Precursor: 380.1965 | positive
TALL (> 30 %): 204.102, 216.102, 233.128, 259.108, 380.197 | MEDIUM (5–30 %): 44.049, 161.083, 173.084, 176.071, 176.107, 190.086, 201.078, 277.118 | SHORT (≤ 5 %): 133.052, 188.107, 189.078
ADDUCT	[M+H]+
CANDIDATE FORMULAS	C20H27F2N3S (-0.4 ppm), C22H25N3O3 (-1.0 ppm), C13H27FN7O3P (-1.3 ppm), C17H34ClN3S2 (+2.5 ppm), C16H31Cl2N5O (-3.5 ppm); 29 CHNOPSFCl formulas within 5 ppm
FORMULA	C22H25N3O3
RDBE	12
CLASS	Organoheterocyclic compounds > Indoles and derivatives
GROUPS	lactam, methoxy, urea, benzene ring, pyrrolidine
NAME	5-METHOXY-1-METHYL-2-OXO-N-(2-PHENYLETHYL)-1,2-DIHYDROSPIRO[INDOLE-3,3'-PYRROLIDINE]-1'-CARBOXAMIDE
SMILES	COc1ccc2c(c1)C1(CCN(C(=O)NCCc3ccccc3)C1)C(=O)N2C
INSTRUMENT	Orbitrap ID-X, MSn scans merged into one pseudo-MS2
COLLISION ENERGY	stepped or merged NCE 15/20/40/60
